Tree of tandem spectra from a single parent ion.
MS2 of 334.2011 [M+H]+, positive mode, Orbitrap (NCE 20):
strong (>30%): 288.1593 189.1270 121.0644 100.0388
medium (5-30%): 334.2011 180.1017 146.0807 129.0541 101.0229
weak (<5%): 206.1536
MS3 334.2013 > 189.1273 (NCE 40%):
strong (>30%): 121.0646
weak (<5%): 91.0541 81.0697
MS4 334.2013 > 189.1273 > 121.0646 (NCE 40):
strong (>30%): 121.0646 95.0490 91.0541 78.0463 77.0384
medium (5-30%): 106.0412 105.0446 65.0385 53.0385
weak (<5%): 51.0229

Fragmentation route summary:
C19H28NO4+ -(C6H11NO3)-> C13H17O+ -(C5H8)-> C8H9O+
formula	C19H27NO4
smiles	CCOC(=O)CCC(=O)NCC1(c2ccc(OC)cc2)CCCC1
